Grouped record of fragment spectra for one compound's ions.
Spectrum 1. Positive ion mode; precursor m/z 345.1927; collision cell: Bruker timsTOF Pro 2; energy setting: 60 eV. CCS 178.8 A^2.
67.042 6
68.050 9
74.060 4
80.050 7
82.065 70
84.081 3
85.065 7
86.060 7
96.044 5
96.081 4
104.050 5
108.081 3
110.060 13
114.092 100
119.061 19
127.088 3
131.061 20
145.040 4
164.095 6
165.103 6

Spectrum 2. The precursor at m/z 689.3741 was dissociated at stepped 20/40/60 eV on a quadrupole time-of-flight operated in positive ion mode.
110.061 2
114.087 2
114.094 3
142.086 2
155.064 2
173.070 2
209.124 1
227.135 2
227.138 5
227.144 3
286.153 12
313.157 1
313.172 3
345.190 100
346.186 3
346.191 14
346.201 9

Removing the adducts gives 344.1854 from 345.1927 as [M+H]+; 344.1834 from 689.3741 as [2M+H]+.
{"formula": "C18H24N4O3", "fragments": "from the [2M+H]+ precursor, 345.190 C18H25N4O3+, 227.138 C11H19N2O3+", "smiles": "N1(C(=O)CCn2cnc3ccccc32)CCCC1(COC)C(=O)NC"}
